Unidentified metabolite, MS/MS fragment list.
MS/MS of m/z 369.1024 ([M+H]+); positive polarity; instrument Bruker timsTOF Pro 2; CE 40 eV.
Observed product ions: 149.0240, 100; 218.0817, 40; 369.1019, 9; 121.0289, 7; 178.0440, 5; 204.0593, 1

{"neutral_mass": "368.0943", "precursor_ion": "C18H17N4O3S+", "fragments": "218.0817 C12H12NO3+; 178.0440 C8H8N3S+; 149.0240 C8H5O3+; 121.0289 C7H5O2+", "formula": "C18H16N4O3S", "rdbe": "13", "groups": "amide, aniline nitrogen, benzene ring, piperazine, thiophene, pyrimidine", "smiles": "O=C(c1ccc2c(c1)OCO2)N1CCN(c2ncnc3ccsc23)CC1", "name": "1-(1,3-dioxaindane-5-carbonyl)-4-{thieno[3,2-d]pyrimidin-4-yl}piperazine"}
